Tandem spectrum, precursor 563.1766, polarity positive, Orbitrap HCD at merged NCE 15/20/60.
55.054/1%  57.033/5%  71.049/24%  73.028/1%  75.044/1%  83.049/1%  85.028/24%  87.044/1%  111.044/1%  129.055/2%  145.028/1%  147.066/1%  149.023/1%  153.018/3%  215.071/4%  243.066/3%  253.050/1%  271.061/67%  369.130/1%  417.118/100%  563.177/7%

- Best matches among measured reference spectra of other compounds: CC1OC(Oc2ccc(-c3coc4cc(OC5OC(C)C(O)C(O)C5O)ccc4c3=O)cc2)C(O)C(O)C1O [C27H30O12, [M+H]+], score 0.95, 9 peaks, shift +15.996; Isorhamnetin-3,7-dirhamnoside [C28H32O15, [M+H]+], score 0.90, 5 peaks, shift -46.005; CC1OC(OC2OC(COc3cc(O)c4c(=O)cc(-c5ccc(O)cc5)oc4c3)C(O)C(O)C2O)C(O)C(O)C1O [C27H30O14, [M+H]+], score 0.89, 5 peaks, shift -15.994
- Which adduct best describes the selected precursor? [M+H]+
- Determine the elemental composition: C27H30O13
- Report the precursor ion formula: C27H31O13+
- Can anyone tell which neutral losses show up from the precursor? C6H10O4 (an anhydro-deoxyhexose) to 417.118
- Which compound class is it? Isoflavonoid O-glycosides
- Biosynthetic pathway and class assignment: Shikimates and Phenylpropanoids > Isoflavonoids > Isoflavones
- Compound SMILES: CC1OC(Oc2ccc(-c3coc4cc(OC5OC(C)C(O)C(O)C5O)cc(O)c4c3=O)cc2)C(O)C(O)C1O
- Exam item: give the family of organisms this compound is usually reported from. Streptomycetaceae
